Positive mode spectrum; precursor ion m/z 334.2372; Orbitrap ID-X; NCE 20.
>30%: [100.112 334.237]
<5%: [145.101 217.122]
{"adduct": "[M+H]+", "formula": "C20H31NO3", "class": "Benzenoids > Benzene and substituted derivatives", "smiles": "CCN(CC)CCOCCOC(=O)C1(c2ccccc2)CCCC1", "name": "carbetapentane"}
